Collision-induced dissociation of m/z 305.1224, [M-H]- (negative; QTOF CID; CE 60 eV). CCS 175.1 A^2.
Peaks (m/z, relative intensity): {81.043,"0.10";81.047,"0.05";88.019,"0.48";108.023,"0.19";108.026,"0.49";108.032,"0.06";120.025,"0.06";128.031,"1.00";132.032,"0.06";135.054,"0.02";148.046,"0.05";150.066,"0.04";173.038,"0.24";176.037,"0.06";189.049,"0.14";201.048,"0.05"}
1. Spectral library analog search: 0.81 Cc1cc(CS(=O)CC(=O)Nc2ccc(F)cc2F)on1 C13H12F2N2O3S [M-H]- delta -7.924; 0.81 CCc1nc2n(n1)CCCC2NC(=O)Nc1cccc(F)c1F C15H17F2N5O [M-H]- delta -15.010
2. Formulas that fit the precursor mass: C15H16F2N4O (+1.5 ppm), C8H13F3N10 (+6.5 ppm), C16H25Cl2F (-6.7 ppm), C14H26O3S2 (-8.7 ppm); 34 CHNOPSFCl formulas within 10 ppm
3. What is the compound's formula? C15H16F2N4O
4. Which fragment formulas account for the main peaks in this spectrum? 132.032 C7H4N2O-; 128.031 C6H4F2N-; 108.032 C5H4N2O-; 88.019 C6H2N-; 81.043 C4H5N2-
5. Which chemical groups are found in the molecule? amide, aniline nitrogen, benzene ring, piperazine, pyrazole, aryl fluoride
6. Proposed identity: 1-(2,5-difluorophenyl)-4-(3-methyl-1H-pyrazole-5-carbonyl)piperazine
7. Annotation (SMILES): Cc1cc(C(=O)N2CCN(c3cc(F)ccc3F)CC2)[nH]n1
